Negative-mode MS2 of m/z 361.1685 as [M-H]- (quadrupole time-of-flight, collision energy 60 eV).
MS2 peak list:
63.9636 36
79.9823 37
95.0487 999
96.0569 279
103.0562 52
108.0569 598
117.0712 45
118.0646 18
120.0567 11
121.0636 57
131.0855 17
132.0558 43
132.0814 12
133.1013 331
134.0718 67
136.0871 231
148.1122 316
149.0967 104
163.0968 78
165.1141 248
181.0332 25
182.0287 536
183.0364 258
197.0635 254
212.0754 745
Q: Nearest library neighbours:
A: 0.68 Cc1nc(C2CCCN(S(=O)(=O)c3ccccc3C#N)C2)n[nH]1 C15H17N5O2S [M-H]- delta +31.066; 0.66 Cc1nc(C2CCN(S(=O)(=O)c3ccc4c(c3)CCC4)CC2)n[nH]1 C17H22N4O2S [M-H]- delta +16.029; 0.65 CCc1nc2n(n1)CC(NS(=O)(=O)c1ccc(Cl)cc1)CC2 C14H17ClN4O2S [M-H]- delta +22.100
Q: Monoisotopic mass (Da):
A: 362.1776
Q: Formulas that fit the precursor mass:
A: C9H25F2N8O3P (+0.7 ppm), C18H26N4O2S (-5.2 ppm), C18H26ClF3N2 (+5.8 ppm), C14H19FN10O (+8.4 ppm); 62 CHNOPSFCl formulas within 10 ppm
Q: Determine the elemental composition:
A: C18H26N4O2S
Q: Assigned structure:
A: CCC(C)c1ccc(S(=O)(=O)N2CCCC(c3n[nH]c(C)n3)C2)cc1
